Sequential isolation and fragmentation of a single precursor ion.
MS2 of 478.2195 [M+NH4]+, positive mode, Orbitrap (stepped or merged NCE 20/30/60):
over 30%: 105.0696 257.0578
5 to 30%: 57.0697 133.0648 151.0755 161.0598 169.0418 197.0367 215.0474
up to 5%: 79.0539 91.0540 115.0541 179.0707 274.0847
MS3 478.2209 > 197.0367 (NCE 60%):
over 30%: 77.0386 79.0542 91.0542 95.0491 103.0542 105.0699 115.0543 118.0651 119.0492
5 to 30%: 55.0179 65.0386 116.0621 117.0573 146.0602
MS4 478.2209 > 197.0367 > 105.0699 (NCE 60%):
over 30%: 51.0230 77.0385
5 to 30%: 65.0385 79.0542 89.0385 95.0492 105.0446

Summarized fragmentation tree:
C22H37ClNO8+ -(C12H27NO6)-> C10H10ClO2+ -(C2HClO2)-> C8H9+
1. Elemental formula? C22H33ClO8
2. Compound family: Prenol lipids / Monoterpenoids
3. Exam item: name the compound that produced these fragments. Chlorovaltrate K
4. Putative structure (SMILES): CC(=O)OC1CC2C(COC(=O)CC(C)C)=COC(OC(=O)CC(C)C)C2C1(O)CCl
